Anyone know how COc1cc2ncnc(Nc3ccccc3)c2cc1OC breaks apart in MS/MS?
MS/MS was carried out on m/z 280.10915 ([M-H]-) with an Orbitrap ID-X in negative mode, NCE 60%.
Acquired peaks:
118.02946 21
167.06108 85
194.07184 175
195.05591 28
204.05615 55 C13H6N3-
220.05107 22 C13H6N3O-
221.05900 84 C13H7N3O-
222.06672 999 C13H8N3O-
234.06668 98 C14H8N3O-
236.08236 74 C14H10N3O-
249.05390 50 C14H7N3O2-
250.06164 127 C14H8N3O2-
264.07735 42 C15H10N3O2-
